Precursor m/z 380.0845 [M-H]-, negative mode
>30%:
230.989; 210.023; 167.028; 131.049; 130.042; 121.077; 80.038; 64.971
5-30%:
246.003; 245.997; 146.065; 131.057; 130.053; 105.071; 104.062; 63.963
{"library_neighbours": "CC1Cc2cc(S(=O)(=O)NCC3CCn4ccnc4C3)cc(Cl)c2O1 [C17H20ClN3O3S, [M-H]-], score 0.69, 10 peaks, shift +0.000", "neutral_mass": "381.0914", "candidate_formulas": "C17H20ClN3O3S (+1.0 ppm), C10H25ClN3O6PS (+7.2 ppm), C20H16ClN3O3 (+9.9 ppm); 153 CHNOPSFCl formulas within 10 ppm", "formula": "C17H20ClN3O3S", "smiles": "CC1Cc2cc(S(=O)(=O)NCC3CCc4nccn4C3)cc(Cl)c2O1", "instrument": "Bruker timsTOF Pro 2", "collision_energy": "60 eV", "ccs": "193.9"}
